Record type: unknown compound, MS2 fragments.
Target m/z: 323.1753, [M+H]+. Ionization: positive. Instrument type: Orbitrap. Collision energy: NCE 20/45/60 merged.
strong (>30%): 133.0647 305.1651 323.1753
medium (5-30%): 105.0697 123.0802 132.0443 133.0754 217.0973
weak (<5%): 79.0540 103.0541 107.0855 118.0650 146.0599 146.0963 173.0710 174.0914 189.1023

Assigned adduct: [M+H]+. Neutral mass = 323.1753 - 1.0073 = 322.1680 Da.
5 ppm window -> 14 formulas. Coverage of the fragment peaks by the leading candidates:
C20H22N2O2 -0.3 ppm, 100%
C15H23ClN6 +2.3 ppm, 65%
C17H23FN2O3 -3.9 ppm, 100%
C13H19FN8O +4.5 ppm, 73%
Tie-break: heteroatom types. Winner C20H22N2O2 (-0.3 ppm, RDBE 11); runner-up C17H23FN2O3 needs more element kinds.
What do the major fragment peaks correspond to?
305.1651 C20H21N2O+, loss of water (H2O)
217.0973 C12H13N2O2+, loss of C8H10
174.0914 C11H12NO+, loss of C9H11NO
133.0754 C8H9N2+, loss of C12H14O2
133.0647 C9H9O+, loss of C11H14N2O
132.0443 C8H6NO+, loss of C12H17NO
105.0697 C8H9+, loss of C12H14N2O2
Product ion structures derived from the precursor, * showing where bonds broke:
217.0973 *C(=O)Nc1cccc(N2CCCCC2=O)c1
174.0914 *c1cccc(N2CCCCC2=O)c1
133.0647 *C(=O)c1cc(C)cc(C)c1
105.0697 *c1cc(C)cc(C)c1
With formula C20H22N2O2, the structure that explains the spectrum is Cc1cc(C)cc(C(=O)Nc2cccc(N3CCCCC3=O)c2)c1.
